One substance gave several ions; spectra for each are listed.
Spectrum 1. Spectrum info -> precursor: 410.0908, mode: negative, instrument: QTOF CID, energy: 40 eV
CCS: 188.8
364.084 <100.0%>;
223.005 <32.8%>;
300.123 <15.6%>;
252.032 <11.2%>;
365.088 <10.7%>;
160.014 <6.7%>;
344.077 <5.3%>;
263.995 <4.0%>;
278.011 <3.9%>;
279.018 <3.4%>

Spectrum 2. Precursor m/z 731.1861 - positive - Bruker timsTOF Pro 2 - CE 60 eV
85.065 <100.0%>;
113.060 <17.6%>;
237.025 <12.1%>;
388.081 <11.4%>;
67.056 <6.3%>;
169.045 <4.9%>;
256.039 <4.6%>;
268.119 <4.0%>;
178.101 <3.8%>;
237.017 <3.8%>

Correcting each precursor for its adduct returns 365.0926 from 410.0908 as [M+HCOO]-; 365.0894 from 731.1861 as [2M+H]+.
- Formula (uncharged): C15H18F3NO4S
- Give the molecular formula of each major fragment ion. from the [2M+H]+ precursor, 113.060 C6H9O2+; 85.065 C5H9O+
- Predicted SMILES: CS(=O)(=O)c1cc(CNC(=O)C2CCOCC2)cc(C(F)(F)F)c1
